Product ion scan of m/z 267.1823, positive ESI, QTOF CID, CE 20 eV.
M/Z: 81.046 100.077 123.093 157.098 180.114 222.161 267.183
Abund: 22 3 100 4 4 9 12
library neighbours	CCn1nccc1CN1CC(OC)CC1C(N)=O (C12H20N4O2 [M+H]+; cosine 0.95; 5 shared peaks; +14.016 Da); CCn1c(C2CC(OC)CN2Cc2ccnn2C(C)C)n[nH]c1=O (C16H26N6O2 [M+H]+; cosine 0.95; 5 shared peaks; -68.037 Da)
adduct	[M+H]+
formula	C13H22N4O2
precursor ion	C13H23N4O2+
smiles	COC1CC(C(N)=O)N(Cc2ccnn2C(C)C)C1
